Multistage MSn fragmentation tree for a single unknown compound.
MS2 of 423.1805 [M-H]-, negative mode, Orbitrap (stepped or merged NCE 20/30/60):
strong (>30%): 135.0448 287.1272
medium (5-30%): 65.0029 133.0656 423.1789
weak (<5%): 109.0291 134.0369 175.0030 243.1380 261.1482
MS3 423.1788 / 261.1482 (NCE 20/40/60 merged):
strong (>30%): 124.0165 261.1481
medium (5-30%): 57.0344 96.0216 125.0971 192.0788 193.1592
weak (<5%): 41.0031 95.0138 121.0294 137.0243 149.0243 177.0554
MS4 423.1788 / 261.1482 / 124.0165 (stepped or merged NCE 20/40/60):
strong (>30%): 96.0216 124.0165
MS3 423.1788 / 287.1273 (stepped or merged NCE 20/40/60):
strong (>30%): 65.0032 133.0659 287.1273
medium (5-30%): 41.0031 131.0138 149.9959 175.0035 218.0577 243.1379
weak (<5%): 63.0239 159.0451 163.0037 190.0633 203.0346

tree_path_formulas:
C25H27O6-, minus C9H6O3 gives C16H21O3-
C25H27O6-, minus C8H8O2 gives C17H19O4-
- Formula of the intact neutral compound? C25H28O6
- NP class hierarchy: Shikimates and Phenylpropanoids; Flavonoids
- Top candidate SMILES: CC(C)=CCc1c(O)c(CC=C(C)C)c2c(c1O)C(=O)CC(c1cc(O)cc(O)c1)O2
- What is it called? Monotesone B
